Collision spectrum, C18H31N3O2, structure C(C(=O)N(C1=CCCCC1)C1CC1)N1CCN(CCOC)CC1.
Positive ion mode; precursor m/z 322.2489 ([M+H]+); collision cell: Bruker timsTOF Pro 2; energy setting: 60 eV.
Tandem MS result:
Strong (30-100%): [97.0764 [C5H9N2+],98.0841 [C5H10N2+]]
Medium (5-30%): [70.0655 [C4H8N+],82.0655 [C5H8N+],83.0606 [C4H7N2+],114.0917 [C6H12NO+],142.1104 [C7H14N2O+]]
Weak (0-5%): [68.0493 [C4H6N+],84.0809 [C5H10N+],100.0760 [C5H10NO+],112.0997 [C6H12N2+],157.1341 [C8H17N2O+]]
Collision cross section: 183.2
